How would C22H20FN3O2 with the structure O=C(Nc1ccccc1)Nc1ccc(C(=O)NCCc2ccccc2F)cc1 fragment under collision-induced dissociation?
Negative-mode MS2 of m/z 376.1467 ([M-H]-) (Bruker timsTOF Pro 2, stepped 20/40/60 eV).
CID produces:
strong (>30%): 92.0514 257.1104
medium (5-30%): 135.0567 263.0834 283.0900
weak (<5%): 109.0470 117.0466 118.0300
